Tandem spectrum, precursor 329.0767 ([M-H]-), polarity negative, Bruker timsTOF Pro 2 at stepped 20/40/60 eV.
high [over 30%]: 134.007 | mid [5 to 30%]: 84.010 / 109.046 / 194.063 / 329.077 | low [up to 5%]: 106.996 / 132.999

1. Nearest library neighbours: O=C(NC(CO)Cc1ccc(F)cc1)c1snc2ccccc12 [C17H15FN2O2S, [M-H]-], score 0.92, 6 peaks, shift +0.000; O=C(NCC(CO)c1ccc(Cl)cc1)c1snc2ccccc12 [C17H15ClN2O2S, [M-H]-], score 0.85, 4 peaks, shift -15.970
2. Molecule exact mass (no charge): 330.0838
3. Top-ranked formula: C17H15FN2O2S
4. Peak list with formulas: 194.063 C10H9FNO2-, 134.007 C7H4NS-, 84.010 C3H2NO2-
5. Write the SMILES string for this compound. O=C(NC(CO)Cc1cccc(F)c1)c1snc2ccccc12
